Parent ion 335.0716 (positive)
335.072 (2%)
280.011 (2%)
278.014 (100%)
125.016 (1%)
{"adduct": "[M+H]+", "candidate_formulas": "C17H16Cl2N2O (+1.1 ppm), C14H15N4O2PS (-3.0 ppm), C8H6F4N10O (-5.7 ppm), C13H14N6OS2 (-8.2 ppm), C12H13ClF6N2 (-8.4 ppm); 106 CHNOPSFCl formulas within 10 ppm", "formula": "C17H16Cl2N2O", "fragments": "278.014 C14H10Cl2NO+", "rdbe": "10", "smiles": "O=C(NC1CC1)c1ccc(NCc2ccccc2Cl)cc1Cl", "instrument": "Bruker timsTOF Pro 2", "collision_energy": "20 eV", "ccs": "180.1"}
